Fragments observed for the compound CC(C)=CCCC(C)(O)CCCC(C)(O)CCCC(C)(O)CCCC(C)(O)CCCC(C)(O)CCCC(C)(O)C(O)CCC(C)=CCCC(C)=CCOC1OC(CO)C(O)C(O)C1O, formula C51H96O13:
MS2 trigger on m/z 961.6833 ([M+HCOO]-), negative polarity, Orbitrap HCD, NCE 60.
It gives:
# TALL (> 30 %)
59.0135 [C2H3O2-] 71.0135 [C3H3O2-] 89.0240 [C3H5O3-] 101.0242 [C4H5O3-]
